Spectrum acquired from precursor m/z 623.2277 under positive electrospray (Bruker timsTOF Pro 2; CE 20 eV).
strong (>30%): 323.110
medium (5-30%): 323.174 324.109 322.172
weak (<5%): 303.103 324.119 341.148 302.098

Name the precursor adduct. [2M+Na]+
What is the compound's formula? C13H15F3N4O
Calc. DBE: 7
